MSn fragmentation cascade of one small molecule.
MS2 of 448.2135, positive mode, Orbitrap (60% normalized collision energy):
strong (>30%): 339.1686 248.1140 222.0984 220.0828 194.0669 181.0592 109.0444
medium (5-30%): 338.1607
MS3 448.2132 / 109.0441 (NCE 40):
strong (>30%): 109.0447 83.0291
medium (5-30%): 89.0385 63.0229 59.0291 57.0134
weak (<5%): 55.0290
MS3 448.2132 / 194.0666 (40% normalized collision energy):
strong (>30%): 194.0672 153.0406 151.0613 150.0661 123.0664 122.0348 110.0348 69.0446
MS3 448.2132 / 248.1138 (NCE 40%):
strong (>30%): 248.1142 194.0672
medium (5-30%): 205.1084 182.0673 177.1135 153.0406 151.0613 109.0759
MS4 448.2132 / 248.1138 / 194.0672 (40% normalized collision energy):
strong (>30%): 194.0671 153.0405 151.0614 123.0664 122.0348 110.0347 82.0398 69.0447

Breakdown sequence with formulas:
C25H27FN5O2+, minus C18H21N5O2 gives C7H6F+
C25H27FN5O2+, minus C18H19F gives C7H8N5O2+
C25H27FN5O2+, minus C14H13F gives C11H14N5O2+, minus C4H6 gives C7H8N5O2+
adduct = [M+H]+
formula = C25H26FN5O2
smiles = c1(CC2CCN(c3nc4c(c(=O)[nH]c(=O)n4C)n3Cc3ccccc3F)CC2)ccccc1
